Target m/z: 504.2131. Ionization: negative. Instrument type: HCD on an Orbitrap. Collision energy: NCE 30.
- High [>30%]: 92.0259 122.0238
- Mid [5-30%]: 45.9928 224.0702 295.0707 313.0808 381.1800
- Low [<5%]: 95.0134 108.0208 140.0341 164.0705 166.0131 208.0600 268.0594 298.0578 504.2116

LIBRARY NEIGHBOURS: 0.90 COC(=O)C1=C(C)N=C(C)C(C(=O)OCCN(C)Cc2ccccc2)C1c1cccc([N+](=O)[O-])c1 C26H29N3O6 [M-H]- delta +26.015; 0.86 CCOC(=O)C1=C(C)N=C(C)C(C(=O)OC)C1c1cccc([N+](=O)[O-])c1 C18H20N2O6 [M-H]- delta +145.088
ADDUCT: [M-H]-
NEUTRAL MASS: 505.2213
FORMULA: C28H31N3O6
FRAGMENTS: 381.1800 C22H25N2O4-, 122.0238 C6H4NO2-, 45.9928 NO2-
GROUPS: ester; methoxy; tertiary amine; nitro; benzene ring; piperidine
SMILES: COC(=O)C1=C(C)NC(C)=C(C(=O)OC2CCCN(Cc3ccccc3)C2)C1c1cccc([N+](=O)[O-])c1
NAME: Benidipine
